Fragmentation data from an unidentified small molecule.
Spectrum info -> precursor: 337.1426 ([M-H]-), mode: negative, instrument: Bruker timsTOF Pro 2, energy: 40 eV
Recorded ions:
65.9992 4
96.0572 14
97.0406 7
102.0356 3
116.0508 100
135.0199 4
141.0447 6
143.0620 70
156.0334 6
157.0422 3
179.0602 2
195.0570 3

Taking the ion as [M-H]-, the neutral mass is 337.1426 + 1.0073 = 338.1499 Da.
Mass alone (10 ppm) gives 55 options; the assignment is C17H18N6O2, error +2.2 ppm, RDBE 12.
Fragment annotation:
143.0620 C9H7N2-, loss of C8H10N4O2
141.0447 C9H5N2-, loss of C8H12N4O2
116.0508 C8H6N-, loss of C9H11N5O2
97.0406 C4H5N2O-, loss of C13H12N4O
96.0572 C4H6N3-, loss of C13H11N3O2
Structural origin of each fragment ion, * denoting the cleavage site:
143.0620 *CN(*)Cc1ccc(C#N)cc1
141.0447 *CN(*)Cc1ccc(C#N)cc1
116.0508 *Cc1ccc(C#N)cc1
97.0406 *NC1CCN(*)C1=O
Match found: C17H18N6O2 / CCn1ncc(C(=O)NC2CCN(Cc3ccc(C#N)cc3)C2=O)n1
